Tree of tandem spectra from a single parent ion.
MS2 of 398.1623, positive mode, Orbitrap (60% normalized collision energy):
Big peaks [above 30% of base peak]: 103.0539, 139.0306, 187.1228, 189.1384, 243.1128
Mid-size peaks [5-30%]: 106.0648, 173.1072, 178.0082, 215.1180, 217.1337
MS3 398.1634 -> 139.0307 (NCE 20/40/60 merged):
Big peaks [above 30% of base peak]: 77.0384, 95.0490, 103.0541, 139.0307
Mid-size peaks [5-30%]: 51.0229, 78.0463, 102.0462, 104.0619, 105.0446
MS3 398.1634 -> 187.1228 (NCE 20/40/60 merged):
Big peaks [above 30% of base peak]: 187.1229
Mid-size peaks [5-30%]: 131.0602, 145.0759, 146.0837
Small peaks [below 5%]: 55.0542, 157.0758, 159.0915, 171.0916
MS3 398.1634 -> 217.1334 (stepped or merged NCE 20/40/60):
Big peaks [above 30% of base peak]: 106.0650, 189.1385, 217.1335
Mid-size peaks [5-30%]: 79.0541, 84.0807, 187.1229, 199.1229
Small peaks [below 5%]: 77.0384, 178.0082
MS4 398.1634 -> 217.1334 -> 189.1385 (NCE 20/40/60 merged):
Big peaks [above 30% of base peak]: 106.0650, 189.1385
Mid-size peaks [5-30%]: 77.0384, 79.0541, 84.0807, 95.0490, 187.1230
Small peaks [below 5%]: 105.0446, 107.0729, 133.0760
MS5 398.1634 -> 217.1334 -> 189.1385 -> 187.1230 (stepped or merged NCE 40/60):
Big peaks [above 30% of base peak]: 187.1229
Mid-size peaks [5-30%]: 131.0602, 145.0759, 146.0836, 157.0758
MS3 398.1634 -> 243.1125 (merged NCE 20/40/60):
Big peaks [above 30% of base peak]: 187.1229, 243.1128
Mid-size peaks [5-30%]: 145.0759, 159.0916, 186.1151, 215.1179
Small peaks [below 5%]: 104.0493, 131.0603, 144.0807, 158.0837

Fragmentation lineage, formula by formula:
C22H25ClN3O2+ -(C14H17N3O2)-> C8H8Cl+
C22H25ClN3O2+ -(C10H10ClNO2)-> C12H15N2+
C22H25ClN3O2+ -(C9H8ClNO)-> C13H17N2O+ -(CO)-> C12H17N2+ -(H2)-> C12H15N2+
C22H25ClN3O2+ -(C8H10ClN)-> C14H15N2O2+
- What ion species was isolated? [M+H]+
- Neutral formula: C22H24ClN3O2
- Structure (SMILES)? CN1C(=O)C2CCCCN2c2ccc(C(=O)NCCc3ccc(Cl)cc3)cc21
- Name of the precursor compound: N-[2-(4-CHLOROPHENYL)ETHYL]-5-METHYL-6-OXO-5H,6H,6AH,7H,8H,9H,10H-PYRIDO[1,2-A]QUINOXALINE-3-CARBOXAMIDE
